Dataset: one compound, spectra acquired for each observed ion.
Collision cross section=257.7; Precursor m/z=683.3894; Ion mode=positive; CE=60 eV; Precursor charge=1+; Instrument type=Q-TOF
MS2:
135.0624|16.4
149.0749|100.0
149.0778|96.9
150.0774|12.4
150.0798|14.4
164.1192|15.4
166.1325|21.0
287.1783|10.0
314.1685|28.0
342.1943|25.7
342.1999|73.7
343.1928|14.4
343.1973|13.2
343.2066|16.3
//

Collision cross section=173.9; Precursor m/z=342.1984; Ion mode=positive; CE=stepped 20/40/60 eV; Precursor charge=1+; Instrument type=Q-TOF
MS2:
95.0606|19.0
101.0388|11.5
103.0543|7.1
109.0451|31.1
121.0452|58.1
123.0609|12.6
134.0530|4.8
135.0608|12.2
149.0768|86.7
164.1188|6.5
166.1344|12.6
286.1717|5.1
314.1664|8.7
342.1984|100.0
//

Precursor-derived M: 341.1911 from 683.3894 as [2M+H]+, 341.1911 from 342.1984 as [M+H]+.
Which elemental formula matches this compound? C20H24FN3O. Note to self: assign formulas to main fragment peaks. from the [M+H]+ precursor, 166.1344 C9H16N3+; 149.0768 C10H10F+; 121.0452 C8H6F+; 109.0451 C7H6F+; 95.0606 C5H7N2+. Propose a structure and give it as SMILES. c1c(CC2CCN(C(=O)C3(c4cccc(F)c4)CCC3)C2)cnn1C.
